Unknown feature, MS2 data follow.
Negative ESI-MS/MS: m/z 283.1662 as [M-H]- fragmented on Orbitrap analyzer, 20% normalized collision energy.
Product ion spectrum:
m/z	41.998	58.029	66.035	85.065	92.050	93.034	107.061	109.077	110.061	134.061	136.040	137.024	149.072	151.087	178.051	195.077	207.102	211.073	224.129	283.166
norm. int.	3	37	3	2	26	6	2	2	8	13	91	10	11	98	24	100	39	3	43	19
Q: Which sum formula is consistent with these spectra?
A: C14H24N2O4
Q: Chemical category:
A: Amino acids, peptides, and analogues
Q: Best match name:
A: Oseltamivir acid
Q: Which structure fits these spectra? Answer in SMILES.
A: CCC(CC)OC1C=C(C(=O)O)CC(N)C1NC(C)=O
